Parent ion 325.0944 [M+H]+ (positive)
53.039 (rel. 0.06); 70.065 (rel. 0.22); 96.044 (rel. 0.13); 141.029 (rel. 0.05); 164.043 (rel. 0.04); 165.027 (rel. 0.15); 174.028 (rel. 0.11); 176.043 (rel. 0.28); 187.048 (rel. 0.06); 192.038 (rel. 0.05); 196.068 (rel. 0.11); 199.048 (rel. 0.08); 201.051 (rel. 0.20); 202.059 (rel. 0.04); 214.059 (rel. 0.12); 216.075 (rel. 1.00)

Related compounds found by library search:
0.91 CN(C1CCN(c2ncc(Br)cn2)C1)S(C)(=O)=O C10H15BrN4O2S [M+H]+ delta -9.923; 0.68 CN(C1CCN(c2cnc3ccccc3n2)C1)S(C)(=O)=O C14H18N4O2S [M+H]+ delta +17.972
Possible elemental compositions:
C11H15F3N4O2S (+1.1 ppm), C8H16F4N4O3S (-2.5 ppm), C14H9FN8O (-3.7 ppm); 38 CHNOPSFCl formulas within 5 ppm
Elemental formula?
C11H15F3N4O2S
Characteristic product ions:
70.065 = pyrrolinium (proline/pyrrolidine immonium)
Structure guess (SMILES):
S(C)(=O)(=O)N(C)C1CCN(c2nccc(C(F)(F)F)n2)C1
MS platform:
Orbitrap ID-X
Collision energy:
60% (normalized)
